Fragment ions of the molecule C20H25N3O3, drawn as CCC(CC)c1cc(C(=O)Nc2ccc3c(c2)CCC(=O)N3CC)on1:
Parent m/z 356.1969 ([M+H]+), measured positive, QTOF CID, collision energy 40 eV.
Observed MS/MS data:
(138.0919,29) "C8H12NO+"
(140.1074,29) "C8H14NO+"
(161.0715,15) "C9H9N2O+"
(162.0793,28) "C9H10N2O+"
(163.0867,23) "C9H11N2O+"
(175.0877,14) "C10H11N2O+"
(189.0666,21) "C10H9N2O2+"
(189.1029,11) "C11H13N2O+"
(190.1109,27) "C11H14N2O+"
(191.1185,100) "C11H15N2O+"
(217.0979,54) "C12H13N2O2+"
(219.1124,11) "C12H15N2O2+"
(286.1183,31) "C15H16N3O3+"
(312.1340,13) "C17H18N3O3+"
Ion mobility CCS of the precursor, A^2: 203.5
